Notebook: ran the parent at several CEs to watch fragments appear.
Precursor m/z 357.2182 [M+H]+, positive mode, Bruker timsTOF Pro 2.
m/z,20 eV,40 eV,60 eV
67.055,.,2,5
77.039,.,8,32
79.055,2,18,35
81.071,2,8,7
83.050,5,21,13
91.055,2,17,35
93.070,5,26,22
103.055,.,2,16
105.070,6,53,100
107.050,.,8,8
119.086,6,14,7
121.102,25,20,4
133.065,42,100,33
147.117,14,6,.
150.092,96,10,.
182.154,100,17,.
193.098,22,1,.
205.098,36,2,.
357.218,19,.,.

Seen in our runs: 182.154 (C11H20NO+) tops the low-energy scan, 105.070 (C8H9+) tops the high-energy scan.
For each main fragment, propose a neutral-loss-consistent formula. 205.098 C11H13N2O2+; 193.098 C10H13N2O2+; 182.154 C11H20NO+; 150.092 C9H12NO+; 147.117 C11H15+; 133.065 C9H9O+; 121.102 C9H13+; 119.086 C9H11+. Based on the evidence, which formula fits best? C21H28N2O3. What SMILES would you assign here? C1(C2CCOCC2)N(C(=O)NC2COc3ccccc3C2)CC12CCC2. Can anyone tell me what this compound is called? N-(3,4-dihydro-2H-1-benzopyran-3-yl)-1-(oxan-4-yl)-2-azaspiro[3.3]heptane-2-carboxamide.
